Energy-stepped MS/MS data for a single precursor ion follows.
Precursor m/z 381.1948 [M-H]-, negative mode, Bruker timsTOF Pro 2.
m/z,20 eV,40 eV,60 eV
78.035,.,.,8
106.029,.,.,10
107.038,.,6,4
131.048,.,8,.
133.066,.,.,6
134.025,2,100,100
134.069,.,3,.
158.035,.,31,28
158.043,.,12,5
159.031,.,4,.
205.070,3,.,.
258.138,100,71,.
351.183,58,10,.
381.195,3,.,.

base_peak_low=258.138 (C15H18N2O2-); base_peak_high=134.025 (C7H4NO2-)
Question: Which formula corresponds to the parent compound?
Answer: C21H26N4O3
Question: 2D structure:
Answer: O=C(CC1CC2CCC(C1)N2)Nc1ccc(OCc2noc(C3CC3)n2)cc1
